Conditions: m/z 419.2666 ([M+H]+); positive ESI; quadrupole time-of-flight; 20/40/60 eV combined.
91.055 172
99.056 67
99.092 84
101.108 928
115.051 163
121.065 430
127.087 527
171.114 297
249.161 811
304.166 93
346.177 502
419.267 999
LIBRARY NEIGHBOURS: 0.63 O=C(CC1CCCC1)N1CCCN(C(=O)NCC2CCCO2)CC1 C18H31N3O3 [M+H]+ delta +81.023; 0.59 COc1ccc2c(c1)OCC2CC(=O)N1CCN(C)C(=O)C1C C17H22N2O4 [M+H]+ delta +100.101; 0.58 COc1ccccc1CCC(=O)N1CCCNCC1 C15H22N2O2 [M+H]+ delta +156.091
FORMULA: C22H34N4O4
PRECURSOR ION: C22H35N4O4+
FRAGMENTS: 249.161 C14H21N2O2+; 127.087 C6H11N2O+; 101.108 C5H13N2+
SMILES: CCC(C)NC(=O)CCNC(=O)N1CCCN(C(=O)Cc2ccccc2OC)CC1
